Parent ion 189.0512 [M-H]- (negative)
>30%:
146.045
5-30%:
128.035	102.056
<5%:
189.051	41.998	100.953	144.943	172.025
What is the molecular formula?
C6H10N2O5
Top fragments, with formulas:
146.045 C5H8NO4-; 128.035 C5H6NO3-; 102.056 C4H8NO2-
Can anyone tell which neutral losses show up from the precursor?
CHNO (isocyanic acid) to 146.045
Rings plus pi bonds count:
3
Assigned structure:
NC(=O)NC(CCC(=O)O)C(=O)O
Compound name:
Carglumic acid
Source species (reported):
Homo sapiens, Caenorhabditis elegans
MS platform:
Orbitrap ID-X
Collision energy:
NCE 15/20/60 merged
